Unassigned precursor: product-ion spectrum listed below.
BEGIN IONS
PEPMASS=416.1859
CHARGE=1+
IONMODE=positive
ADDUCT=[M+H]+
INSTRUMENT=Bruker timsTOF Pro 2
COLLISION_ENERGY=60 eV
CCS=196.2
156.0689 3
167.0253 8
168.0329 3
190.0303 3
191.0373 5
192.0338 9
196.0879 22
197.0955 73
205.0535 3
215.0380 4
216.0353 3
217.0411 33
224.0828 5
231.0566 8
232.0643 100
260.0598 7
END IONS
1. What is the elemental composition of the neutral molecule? C21H26ClN5O2
2. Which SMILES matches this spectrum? CNC(=O)CC1CCN(C(=O)c2cc(Nc3nc(C)cc(C)n3)ccc2Cl)CC1
